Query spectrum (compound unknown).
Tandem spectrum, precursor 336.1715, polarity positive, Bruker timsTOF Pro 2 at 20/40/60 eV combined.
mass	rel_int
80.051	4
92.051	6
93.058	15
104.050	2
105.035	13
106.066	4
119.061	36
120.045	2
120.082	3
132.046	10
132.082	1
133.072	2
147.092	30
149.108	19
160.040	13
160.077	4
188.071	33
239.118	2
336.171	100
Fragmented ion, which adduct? [M+H]+
What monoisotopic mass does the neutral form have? 335.1634
Which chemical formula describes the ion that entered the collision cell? C20H22N3O2+
Assign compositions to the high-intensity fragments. 188.071 C11H10NO2+, 160.040 C9H6NO2+, 149.108 C9H13N2+, 147.092 C9H11N2+, 132.046 C8H6NO+, 119.061 C7H7N2+, 93.058 C6H7N+, 92.051 C6H6N+
m/z 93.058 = C6H7N+
Fragment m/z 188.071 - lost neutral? C9H12N2
Formula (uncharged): C20H21N3O2
Rings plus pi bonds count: 12
Detected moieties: amide; benzene ring; pyridine; indole
2D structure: CCOc1ccc2cc(C(=O)N(Cc3ccncc3)C3CC3)[nH]c2c1
Structure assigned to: N-cyclopropyl-6-ethoxy-N-[(pyridin-4-yl)methyl]-1H-indole-2-carboxamide
